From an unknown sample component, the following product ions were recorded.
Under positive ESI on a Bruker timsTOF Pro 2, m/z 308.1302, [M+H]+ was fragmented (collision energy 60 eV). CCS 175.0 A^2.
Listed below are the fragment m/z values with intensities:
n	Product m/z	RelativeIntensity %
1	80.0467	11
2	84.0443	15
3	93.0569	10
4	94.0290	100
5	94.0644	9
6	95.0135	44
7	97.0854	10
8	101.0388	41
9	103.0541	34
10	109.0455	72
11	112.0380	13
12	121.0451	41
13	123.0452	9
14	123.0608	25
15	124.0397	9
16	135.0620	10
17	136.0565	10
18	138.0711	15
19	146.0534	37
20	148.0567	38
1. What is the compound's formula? C16H18FNO4
2. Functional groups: carboxylic acid; amide; benzene ring; morpholine; aryl fluoride
3. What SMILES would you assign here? CC1CN(C(=O)C2CC2C(=O)O)CC(c2ccc(F)cc2)O1
